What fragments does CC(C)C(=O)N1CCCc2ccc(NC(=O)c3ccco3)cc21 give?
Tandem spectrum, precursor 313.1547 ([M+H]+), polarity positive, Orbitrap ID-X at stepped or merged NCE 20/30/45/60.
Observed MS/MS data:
m/z: 43.0542, 95.0125, 120.0805, 122.0598, 132.0805, 147.0551, 147.0914, 148.0993, 150.0911, 175.0865, 215.0814, 225.1022, 243.1129, 245.1286, 295.1444, 313.1548
RA: 0.04, 0.11, 0.03, 0.10, 0.23, 0.03, 0.14, 0.03, 0.29, 0.20, 0.24, 0.03, 0.53, 0.08, 0.04, 1.00
ion: C3H7+, C5H3O2+, C8H10N+, -, C9H10N+, -, C9H11N2+, C9H12N2+, -, C10H11N2O+, C12H11N2O2+, C14H13N2O+, C14H15N2O2+, C14H17N2O2+, C18H19N2O2+, C18H21N2O3+
